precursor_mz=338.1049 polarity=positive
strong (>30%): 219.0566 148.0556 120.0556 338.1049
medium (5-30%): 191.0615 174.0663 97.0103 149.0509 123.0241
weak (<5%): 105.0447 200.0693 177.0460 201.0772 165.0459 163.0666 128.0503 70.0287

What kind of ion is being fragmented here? [M+H]+
Possible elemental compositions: C17H12FN5O2 (+0.4 ppm), C9H13F6N5O2 (+0.8 ppm), C13H21Cl2F4N (-3.2 ppm); 35 CHNOPSFCl formulas within 5 ppm
What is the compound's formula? C17H12FN5O2
Main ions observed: 191.0615 C10H8FN2O+, 177.0460 C9H6FN2O+, 174.0663 C9H8N3O+, 149.0509 C8H6FN2+, 120.0556 C6H6N3+
Proposed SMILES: Fc1ccccc1-c1nnc(CCc2nc(-c3ccccn3)no2)o1
MS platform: Orbitrap ID-X
CE: NCE 30
